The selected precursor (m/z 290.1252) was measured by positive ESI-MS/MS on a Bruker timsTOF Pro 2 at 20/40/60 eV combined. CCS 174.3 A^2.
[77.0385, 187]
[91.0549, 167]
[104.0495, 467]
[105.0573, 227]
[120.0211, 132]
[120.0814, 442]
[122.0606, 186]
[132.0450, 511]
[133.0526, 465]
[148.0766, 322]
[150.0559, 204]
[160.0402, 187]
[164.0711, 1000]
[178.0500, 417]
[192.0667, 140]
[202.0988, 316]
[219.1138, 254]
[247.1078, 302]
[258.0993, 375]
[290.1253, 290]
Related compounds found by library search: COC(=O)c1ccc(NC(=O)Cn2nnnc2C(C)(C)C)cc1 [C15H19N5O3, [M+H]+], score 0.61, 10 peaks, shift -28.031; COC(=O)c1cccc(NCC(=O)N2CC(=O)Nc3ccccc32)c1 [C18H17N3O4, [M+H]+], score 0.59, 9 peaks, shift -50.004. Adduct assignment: [M+H]+. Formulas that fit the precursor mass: C13H15N5O3 (+1.5 ppm), C8H16ClN9O (+4.5 ppm), C12H20ClN3O3 (-4.8 ppm), C7H17F2N5O5 (-6.4 ppm), C7H20ClN5O5 (+9.1 ppm); 26 CHNOPSFCl formulas within 10 ppm. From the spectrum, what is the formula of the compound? C13H15N5O3. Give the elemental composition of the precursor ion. C13H16N5O3+. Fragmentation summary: 258.0993 C12H12N5O2+, 178.0500 C9H8NO3+, 164.0711 C9H10NO2+, 148.0766 C9H10NO+, 132.0450 C8H6NO+, 120.0814 C8H10N+, 105.0573 C7H7N+, 104.0495 C7H6N+. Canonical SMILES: CCc1nnnn1CC(=O)Nc1ccc(C(=O)OC)cc1.
